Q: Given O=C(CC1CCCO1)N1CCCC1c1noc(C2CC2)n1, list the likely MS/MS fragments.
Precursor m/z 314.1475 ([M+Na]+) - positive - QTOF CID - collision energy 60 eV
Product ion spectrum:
HIGH (over 30%): 70.0650 [C4H8N+]
MID (5 to 30%): 71.0498 [C4H7O+],91.0538,141.0727,173.0714,188.0828 [C10H10N3O+]
Collision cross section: 173.4
